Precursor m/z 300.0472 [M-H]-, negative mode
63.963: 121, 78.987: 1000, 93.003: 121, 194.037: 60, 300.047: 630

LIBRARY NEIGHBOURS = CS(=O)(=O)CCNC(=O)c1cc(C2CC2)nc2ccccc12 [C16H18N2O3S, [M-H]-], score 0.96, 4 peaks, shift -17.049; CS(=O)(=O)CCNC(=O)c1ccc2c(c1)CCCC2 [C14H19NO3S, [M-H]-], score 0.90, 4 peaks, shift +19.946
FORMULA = C13H16ClNO3S
SMILES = O=S(C)(=O)CCNC(=O)C1(c2cccc(Cl)c2)CC1
NAME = 1-(3-chlorophenyl)-N-(2-methanesulfonylethyl)cyclopropane-1-carboxamide
INSTRUMENT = Bruker timsTOF Pro 2
COLLISION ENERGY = 20 eV
CCS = 167.8
